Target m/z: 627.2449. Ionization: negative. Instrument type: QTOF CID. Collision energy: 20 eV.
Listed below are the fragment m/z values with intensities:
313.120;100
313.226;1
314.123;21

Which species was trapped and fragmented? [2M-H]-
Suggest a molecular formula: C17H18N2O4
What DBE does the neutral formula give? 10
